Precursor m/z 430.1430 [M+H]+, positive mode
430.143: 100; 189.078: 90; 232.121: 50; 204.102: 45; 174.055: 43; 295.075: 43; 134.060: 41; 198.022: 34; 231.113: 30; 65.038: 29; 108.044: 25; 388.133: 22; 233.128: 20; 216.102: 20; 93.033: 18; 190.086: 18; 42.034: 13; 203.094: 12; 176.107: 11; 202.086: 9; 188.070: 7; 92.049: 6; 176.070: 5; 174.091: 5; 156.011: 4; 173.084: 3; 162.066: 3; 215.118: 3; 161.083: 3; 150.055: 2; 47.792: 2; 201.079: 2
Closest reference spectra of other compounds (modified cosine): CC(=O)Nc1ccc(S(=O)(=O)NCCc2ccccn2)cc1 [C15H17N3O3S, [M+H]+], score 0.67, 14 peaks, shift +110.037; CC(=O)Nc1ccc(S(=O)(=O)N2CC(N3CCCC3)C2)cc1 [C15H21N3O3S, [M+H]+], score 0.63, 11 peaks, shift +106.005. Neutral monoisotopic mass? 429.1358. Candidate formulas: C21H23N3O5S (-0.3 ppm), C10H23ClF3N7O6 (+1.6 ppm), C22H16FN7O2 (+1.8 ppm), C12H24ClN7O8 (-4.1 ppm); 102 CHNOPSFCl formulas within 5 ppm. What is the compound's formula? C21H23N3O5S. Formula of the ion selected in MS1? C21H24N3O5S+. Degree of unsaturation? 12. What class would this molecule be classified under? Benzenoids / Benzene and substituted derivatives. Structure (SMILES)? COc1ccc2c(c1)C1(CCN(S(=O)(=O)c3ccc(NC(C)=O)cc3)C1)C(=O)N2C. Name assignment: N-[4-({5-METHOXY-1-METHYL-2-OXO-1,2-DIHYDROSPIRO[INDOLE-3,3'-PYRROLIDIN]-1'-YL}SULFONYL)PHENYL]ACETAMIDE. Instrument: Orbitrap ID-X. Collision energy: NCE 20/30/60 merged.
